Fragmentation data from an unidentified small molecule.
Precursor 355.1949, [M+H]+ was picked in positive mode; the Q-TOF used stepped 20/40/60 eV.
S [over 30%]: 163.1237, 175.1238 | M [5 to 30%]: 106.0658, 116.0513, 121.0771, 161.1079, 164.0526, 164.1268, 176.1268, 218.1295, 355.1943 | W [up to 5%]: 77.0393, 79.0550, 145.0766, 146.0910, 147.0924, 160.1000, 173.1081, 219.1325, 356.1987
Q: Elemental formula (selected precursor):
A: C17H25F2N4O2+
Q: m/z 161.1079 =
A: C10H13N2+
Q: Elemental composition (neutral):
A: C17H24F2N4O2
Q: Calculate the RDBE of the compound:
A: 7
Q: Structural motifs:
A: aniline nitrogen, urea, pyridine, pyrrolidine
Q: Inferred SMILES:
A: Cc1ccc(CNC(=O)N2CCC(OC(F)F)C2)c(N2CCCC2)n1
